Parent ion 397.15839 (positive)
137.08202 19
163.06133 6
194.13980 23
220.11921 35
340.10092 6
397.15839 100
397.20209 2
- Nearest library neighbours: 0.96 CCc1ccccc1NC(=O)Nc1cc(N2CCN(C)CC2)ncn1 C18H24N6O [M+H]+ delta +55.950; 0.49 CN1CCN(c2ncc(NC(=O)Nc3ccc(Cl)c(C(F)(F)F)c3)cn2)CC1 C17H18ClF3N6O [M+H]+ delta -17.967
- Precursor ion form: [M+H]+
- Mass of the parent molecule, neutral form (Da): 396.1522
- Formula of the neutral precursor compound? C17H19F3N6O2
- Which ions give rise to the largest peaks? 220.11921 C10H14N5O+, 194.13980 C9H16N5+, 163.06133 C7H7N4O+, 137.08202 C6H9N4+
- What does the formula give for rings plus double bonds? 10
- Which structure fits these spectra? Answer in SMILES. CN1CCN(c2cc(NC(=O)Nc3ccc(OC(F)(F)F)cc3)ncn2)CC1
- Instrument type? Orbitrap ID-X
- Energy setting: NCE 20
